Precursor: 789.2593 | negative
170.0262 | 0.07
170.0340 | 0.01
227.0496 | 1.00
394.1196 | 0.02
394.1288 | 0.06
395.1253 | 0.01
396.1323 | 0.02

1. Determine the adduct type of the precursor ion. [2M-H]-
2. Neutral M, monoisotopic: 395.1337
3. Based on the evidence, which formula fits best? C18H25N3O3S2
4. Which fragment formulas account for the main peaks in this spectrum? 227.0496 C9H11N2O3S-
5. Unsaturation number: 8
6. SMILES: Cc1ccc(S(N)(=O)=O)cc1C(=O)N(C)C(C)c1sc(C(C)C)nc1C
7. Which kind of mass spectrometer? Bruker timsTOF Pro 2
8. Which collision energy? 60 eV
9. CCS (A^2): 279.6
